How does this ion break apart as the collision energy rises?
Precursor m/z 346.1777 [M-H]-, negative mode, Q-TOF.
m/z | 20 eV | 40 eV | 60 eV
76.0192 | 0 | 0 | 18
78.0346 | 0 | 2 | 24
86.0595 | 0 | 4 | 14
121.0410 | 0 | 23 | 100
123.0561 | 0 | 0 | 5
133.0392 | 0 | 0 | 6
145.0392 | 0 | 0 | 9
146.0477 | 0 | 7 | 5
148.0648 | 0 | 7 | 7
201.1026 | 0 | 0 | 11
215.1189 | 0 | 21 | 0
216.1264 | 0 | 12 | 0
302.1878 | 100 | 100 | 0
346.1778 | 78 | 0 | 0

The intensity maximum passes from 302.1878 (C17H24N3O2-) at low energy to 121.0410 (C6H5N2O-) at high energy.
What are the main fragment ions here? 302.1878 C17H24N3O2-, 215.1189 C13H15N2O-, 121.0410 C6H5N2O-, 78.0346 C5H4N-, 76.0192 C5H2N-. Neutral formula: C18H25N3O4. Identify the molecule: 6-({1-[1-(morpholin-4-yl)cyclopentyl]ethyl}carbamoyl)pyridine-3-carboxylic acid. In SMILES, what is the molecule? CC(NC(=O)c1ccc(C(=O)O)cn1)C1(N2CCOCC2)CCCC1.
